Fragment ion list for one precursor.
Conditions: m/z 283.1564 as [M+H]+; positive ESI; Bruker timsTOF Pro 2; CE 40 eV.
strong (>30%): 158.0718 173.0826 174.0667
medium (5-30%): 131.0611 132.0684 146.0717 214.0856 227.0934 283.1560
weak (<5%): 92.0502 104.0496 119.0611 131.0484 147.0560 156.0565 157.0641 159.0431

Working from [M+H]+: M = 283.1564 - 1.0073 = 282.1491 Da.
Candidates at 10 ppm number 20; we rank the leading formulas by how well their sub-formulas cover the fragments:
C16H18N4O +3.8 ppm, 100%
C8H22N6O3S +6.1 ppm, 64%
C9H15FN10 +9.2 ppm, 55%
Fragment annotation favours C16H18N4O, with a +3.8 ppm error and RDBE of 10.
Which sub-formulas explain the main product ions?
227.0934 C12H11N4O+, loss of C4H8
214.0856 C11H10N4O+, loss of C5H9
173.0826 C9H9N4+, loss of C7H10O
132.0684 C8H8N2+, loss of C8H11N2O
131.0611 C8H7N2+, loss of C8H12N2O
Fragmentation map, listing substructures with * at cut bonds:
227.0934 *CCc1nc(-c2cc(C)c3[nH]cnc3c2)no1
214.0856 *Cc1nc(-c2cc(C)c3[nH]cnc3c2)no1
132.0684 *c1cc(C)c2[nH]cnc2c1
131.0611 *c1cc(C)c2[nH]cnc2c1
Hence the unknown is Cc1cc(-c2noc(CCCC3CC3)n2)cc2nc[nH]c12, corresponding to C16H18N4O.
